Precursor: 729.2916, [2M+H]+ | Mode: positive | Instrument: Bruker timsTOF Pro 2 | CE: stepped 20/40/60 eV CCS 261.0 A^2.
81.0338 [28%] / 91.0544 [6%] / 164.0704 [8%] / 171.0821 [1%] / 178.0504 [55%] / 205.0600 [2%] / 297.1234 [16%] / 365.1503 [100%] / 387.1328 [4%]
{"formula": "C21H20N2O4", "groups": "amide; benzene ring; furan", "smiles": "NC(=O)COc1cccc(C(=O)N(Cc2ccccc2)Cc2ccco2)c1"}
